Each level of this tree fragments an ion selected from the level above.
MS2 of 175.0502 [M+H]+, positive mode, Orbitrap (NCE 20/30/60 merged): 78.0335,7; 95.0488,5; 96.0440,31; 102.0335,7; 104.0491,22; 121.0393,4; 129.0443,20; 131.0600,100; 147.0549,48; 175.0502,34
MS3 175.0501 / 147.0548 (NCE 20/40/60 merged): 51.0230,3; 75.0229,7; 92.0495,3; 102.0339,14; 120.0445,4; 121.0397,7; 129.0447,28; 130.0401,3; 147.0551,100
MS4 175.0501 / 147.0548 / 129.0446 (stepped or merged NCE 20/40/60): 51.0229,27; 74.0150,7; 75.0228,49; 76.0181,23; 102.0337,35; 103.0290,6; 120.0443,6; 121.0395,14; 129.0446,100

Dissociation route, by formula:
C9H7N2O2+, minus CO gives C8H7N2O+, minus H2O gives C8H5N2+
formula	C9H6N2O2
smiles	O=C(O)c1ccc2cnccc2n1
